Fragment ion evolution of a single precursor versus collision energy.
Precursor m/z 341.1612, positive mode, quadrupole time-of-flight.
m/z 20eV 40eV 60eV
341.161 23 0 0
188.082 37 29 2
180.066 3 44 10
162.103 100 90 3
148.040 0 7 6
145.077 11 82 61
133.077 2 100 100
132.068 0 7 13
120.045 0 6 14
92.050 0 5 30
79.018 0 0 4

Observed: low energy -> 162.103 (C9H12N3+) base peak; high energy -> 133.077 (C8H9N2+) base peak.
ADDUCT: [M+H]+
FRAGMENTS: 188.082 C10H10N3O+; 180.066 C9H10NO3+; 162.103 C9H12N3+; 145.077 C9H9N2+; 133.077 C8H9N2+; 132.068 C8H8N2+; 120.045 C7H6NO+; 92.050 C6H6N+
FORMULA: C18H20N4O3
SMILES: COC(=O)c1c(C)[nH]c(C(=O)NCCc2nc3ccccc3[nH]2)c1C
NAME: methyl 5-{[2-(1H-1,3-benzodiazol-2-yl)ethyl]carbamoyl}-2,4-dimethyl-1H-pyrrole-3-carboxylate
